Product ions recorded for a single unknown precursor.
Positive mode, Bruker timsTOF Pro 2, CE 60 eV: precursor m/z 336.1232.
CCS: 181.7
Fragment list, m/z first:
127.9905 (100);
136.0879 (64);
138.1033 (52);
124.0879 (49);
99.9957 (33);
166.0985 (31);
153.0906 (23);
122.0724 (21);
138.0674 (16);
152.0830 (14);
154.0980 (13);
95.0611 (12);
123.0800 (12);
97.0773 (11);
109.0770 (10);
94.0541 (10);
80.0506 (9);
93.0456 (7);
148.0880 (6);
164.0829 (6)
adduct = [M+H]+
neutral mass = 335.1149
fragments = 154.0980 C7H12N3O+; 138.1033 C7H12N3+; 127.9905 C5H3ClNO+; 124.0879 C6H10N3+; 99.9957 C4H3ClN+
formula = C15H18ClN5O2
smiles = c1cc(C2CN(C(=O)c3cc(Cl)c[nH]3)CCO2)nc(N(C)C)n1
